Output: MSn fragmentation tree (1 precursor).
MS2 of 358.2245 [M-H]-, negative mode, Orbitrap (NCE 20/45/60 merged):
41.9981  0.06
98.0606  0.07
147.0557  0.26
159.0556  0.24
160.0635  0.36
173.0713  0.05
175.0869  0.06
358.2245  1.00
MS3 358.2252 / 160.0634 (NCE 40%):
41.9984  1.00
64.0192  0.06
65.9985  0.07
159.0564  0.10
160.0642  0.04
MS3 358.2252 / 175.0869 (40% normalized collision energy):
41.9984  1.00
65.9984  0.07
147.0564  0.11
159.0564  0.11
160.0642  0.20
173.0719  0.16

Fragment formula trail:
C19H28N5O2-, minus C9H17N3O gives C10H11N2O-
Q: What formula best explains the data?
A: C19H29N5O2
Q: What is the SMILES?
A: C(NC(=O)CCc1c(C)[nH]c(=O)c(C#N)c1C)C(C)N1CCN(C)CC1
